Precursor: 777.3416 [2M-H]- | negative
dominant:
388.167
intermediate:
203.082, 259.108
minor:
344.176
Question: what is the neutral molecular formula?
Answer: C23H23N3O3
Question: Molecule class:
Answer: Organic acids and derivatives > Carboxylic acids and derivatives
Question: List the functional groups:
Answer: carboxylic acid, amide, benzene ring, indole
Question: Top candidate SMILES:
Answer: O=C(CCCc1c[nH]c2ccccc12)NC(Cc1c[nH]c2ccccc12)C(=O)O
Question: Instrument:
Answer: Bruker timsTOF Pro 2
Question: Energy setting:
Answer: 40 eV
Question: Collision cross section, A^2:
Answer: 265.3
